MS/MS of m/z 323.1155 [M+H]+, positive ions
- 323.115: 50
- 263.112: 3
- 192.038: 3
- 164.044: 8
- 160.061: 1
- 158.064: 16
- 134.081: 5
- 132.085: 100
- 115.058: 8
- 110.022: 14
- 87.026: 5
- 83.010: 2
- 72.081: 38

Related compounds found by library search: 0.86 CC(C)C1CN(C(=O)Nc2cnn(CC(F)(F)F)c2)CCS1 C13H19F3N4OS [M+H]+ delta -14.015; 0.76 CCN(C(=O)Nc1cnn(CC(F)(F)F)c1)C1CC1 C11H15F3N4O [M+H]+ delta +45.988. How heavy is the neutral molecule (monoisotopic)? 322.1075. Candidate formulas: C11H16F2N4O5 (-2.0 ppm), C12H17F3N4OS (+2.2 ppm), C17H14N4O3 (+5.1 ppm), C10H21ClF2N2O5 (-7.7 ppm); 61 CHNOPSFCl formulas within 10 ppm. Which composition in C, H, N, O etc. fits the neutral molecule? C12H17F3N4OS. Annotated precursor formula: C12H18F3N4OS+. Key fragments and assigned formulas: 164.044 C5H5F3N3+; 158.064 C7H12NOS+; 132.085 C6H14NS+; 115.058 C6H11S+; 72.081 C4H10N+. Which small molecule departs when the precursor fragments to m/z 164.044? C7H13NOS. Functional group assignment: urea; thioether; pyrazole; trifluoromethyl. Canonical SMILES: CC1(C)CN(C(=O)Nc2cnn(CC(F)(F)F)c2)CCS1. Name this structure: 2,2-dimethyl-N-[1-(2,2,2-trifluoroethyl)-1H-pyrazol-4-yl]thiomorpholine-4-carboxamide. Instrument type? Bruker timsTOF Pro 2. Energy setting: stepped 20/40/60 eV. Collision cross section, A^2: 172.4.
